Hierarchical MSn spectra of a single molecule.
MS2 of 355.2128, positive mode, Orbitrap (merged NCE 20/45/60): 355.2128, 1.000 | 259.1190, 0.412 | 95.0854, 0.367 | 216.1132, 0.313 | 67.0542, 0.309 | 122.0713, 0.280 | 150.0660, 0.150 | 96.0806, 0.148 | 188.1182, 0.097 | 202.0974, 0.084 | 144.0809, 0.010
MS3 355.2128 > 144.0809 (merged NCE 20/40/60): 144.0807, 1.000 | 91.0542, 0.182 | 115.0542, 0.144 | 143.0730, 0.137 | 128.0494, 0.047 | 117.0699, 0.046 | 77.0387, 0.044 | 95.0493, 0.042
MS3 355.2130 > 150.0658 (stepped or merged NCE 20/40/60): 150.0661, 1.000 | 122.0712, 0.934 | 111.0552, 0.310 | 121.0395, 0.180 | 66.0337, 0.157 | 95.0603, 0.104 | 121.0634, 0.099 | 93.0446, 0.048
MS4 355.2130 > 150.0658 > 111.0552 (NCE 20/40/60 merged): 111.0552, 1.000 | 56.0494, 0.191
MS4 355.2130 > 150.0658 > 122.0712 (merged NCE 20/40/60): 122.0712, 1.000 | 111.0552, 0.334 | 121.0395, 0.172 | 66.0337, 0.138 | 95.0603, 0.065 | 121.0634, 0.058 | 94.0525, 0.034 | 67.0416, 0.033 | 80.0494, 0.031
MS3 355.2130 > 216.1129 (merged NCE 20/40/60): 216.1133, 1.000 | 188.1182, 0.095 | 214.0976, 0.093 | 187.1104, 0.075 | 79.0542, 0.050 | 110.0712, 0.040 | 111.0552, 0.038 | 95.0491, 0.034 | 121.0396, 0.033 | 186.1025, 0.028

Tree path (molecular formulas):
C20H27N4O2+ -(C10H17N3O2)-> C10H10N+
C20H27N4O2+ -(C13H19NO)-> C7H8N3O+ -(C2HN)-> C5H7N2O+
C20H27N4O2+ -(C13H19NO)-> C7H8N3O+ -(CO)-> C6H8N3+
C20H27N4O2+ -(C8H13NO)-> C12H14N3O+
adduct: [M+H]+
formula: C20H26N4O2
smiles: O=C(C1CCCC2CC21)N1CCC2(C1)CN(c1ncc3c(n1)COC3)C2
